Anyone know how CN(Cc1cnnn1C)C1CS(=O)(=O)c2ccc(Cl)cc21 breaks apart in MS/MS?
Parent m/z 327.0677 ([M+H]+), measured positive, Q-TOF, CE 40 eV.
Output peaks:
# MZ	I	ion
84.0567	0.37	C3H6N3+
96.0566	0.75	C4H6N3+
102.0472	0.08	C8H6+
110.0189	0.08	C6H6S+
137.0164	0.28
144.9874	0.17	C6H6ClS+
200.9776	1.00	C8H6ClO2S+
244.0197	0.29	C10H11ClNO2S+
